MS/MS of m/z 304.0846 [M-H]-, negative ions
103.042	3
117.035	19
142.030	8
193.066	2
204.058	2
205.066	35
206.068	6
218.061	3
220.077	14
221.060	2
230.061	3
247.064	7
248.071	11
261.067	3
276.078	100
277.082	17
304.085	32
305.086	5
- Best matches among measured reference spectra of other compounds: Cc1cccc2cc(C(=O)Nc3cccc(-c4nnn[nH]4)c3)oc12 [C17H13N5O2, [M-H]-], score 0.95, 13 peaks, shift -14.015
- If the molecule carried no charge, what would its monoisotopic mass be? 305.0913
- Formula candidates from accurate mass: C13H20FNO2S2 (-0.2 ppm), C16H11N5O2 (+2.0 ppm), C9H21Cl2N3O4 (+3.2 ppm), C8H21ClN3O5P (+3.7 ppm); 47 CHNOPSFCl formulas within 10 ppm
- Determine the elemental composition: C16H11N5O2
- Label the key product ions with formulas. 220.077 C15H10NO-, 142.030 C9H4NO-, 117.035 C8H5O-, 103.042 C7H5N-
- Equivalents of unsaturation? 14
- Structure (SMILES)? O=C(Nc1cccc(-c2nn[nH]n2)c1)c1cc2ccccc2o1
- Instrument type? Bruker timsTOF Pro 2
- Collision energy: stepped 20/40/60 eV
- CCS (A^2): 180.7
